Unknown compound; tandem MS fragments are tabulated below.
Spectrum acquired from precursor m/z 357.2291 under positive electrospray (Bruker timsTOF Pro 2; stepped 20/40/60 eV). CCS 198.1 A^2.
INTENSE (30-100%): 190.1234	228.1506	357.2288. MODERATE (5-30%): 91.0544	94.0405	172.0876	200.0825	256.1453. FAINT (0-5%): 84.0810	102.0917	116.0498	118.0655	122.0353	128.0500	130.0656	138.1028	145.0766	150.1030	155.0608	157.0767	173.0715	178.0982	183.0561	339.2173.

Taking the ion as [M+H]+, the neutral mass is 357.2291 - 1.0073 = 356.2218 Da.
36 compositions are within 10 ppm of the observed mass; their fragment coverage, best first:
C20H28N4O2 +1.7 ppm, 99%
C13H25FN10O +6.0 ppm, 81%
C10H26F2N10O2 +2.8 ppm, 69%
C11H30FN8O2P +1.4 ppm, 63%
C15H29ClN8 +4.1 ppm, 63%
The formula C20H28N4O2 best accounts for the observed fragments, at +1.7 ppm and RDBE 9.
Peak-by-peak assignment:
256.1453 C15H18N3O+, loss of C5H11NO
228.1506 C14H18N3+, loss of C6H11NO2
200.0825 C11H10N3O+, loss of C9H19NO
190.1234 C12H16NO+, loss of C8H13N3O
172.0876 C10H10N3+, loss of C10H19NO2
94.0405 C4H4N3+, loss of C16H25NO2
91.0544 C7H7+, loss of C13H22N4O2; benzyl/tropylium
Substructure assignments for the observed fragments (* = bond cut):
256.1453 *C(C(=O)Nc1cnn(CC(C)C)c1)c1ccccc1
200.0825 *C(C(=O)Nc1cnn(*)c1)c1ccccc1
190.1234 *C(c1ccccc1)N1CCC(O)CC1
94.0405 *Cn1cc(N*)cn1
What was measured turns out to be n1(CC(C)C)cc(NC(=O)C(c2ccccc2)N2CCC(O)CC2)cn1, i.e. C20H28N4O2.
